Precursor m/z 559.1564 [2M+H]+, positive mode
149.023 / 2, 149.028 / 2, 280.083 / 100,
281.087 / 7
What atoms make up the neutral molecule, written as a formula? C13H13NO6. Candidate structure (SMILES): O=C(O)C1CN(C(=O)c2cccc3c2OCO3)CCO1. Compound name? 4-(1,3-dioxaindane-4-carbonyl)morpholine-2-carboxylic acid. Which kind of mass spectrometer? Bruker timsTOF Pro 2. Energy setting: 20 eV. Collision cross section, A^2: 216.0.
